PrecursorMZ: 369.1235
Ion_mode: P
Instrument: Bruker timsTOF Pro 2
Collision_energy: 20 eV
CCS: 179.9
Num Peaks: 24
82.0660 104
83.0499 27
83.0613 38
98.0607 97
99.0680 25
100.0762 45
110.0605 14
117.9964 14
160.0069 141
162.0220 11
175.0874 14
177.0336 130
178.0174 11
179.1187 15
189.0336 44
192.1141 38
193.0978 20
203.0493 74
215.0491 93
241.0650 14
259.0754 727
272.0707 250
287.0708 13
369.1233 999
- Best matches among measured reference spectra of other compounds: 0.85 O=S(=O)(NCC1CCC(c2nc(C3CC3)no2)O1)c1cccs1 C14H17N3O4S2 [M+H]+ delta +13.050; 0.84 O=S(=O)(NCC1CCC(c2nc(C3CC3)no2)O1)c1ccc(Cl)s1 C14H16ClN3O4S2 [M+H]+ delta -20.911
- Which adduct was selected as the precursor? [M+H]+
- Monoisotopic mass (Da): 368.1154
- Which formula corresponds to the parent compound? C15H20N4O5S
- What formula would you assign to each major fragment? 272.0707 C10H14N3O4S+, 259.0754 C10H15N2O4S+, 160.0069 C5H6NO3S+
- Ring/double-bond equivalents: 8
- SMILES: c1(S(=O)(=O)NCC2CCC(c3nc(C4CC4)no3)O2)c(C)noc1C
- So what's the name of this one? N-{[(2R,5S)-5-(3-cyclopropyl-1,2,4-oxadiazol-5-yl)oxolan-2-yl]methyl}-3,5-dimethyl-1,2-oxazole-4-sulfonamide
